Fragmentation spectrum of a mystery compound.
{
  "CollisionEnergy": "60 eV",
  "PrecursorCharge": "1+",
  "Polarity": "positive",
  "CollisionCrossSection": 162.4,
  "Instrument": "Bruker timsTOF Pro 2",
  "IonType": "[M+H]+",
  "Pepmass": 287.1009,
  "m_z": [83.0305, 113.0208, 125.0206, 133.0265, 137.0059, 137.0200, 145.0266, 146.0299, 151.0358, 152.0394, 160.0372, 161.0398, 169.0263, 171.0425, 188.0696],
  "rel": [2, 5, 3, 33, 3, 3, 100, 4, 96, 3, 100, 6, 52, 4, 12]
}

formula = C13H13F3N2O2
smiles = CCN1C(=O)CC(C(N)=O)C1c1cc(F)c(F)c(F)c1
